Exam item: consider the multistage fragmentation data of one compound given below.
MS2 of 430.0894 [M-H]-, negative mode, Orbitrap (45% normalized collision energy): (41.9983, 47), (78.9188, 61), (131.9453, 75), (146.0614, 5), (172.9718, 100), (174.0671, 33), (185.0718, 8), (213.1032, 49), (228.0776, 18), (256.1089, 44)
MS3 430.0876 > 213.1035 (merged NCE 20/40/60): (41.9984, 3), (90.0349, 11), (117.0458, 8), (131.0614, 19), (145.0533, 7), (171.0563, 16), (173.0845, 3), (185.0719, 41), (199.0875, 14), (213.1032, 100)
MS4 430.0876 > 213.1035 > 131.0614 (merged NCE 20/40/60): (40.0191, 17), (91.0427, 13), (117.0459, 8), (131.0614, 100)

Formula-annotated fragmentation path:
C19H21BrN5O2- -(C6H8BrN3O)-> C13H13N2O- -(C5H6O)-> C8H7N2-
Neutral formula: C19H22BrN5O2
Structure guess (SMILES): CC(=NNC(=O)c1c(Br)c(C)nn1C)c1cccc(NC(=O)C2CCC2)c1
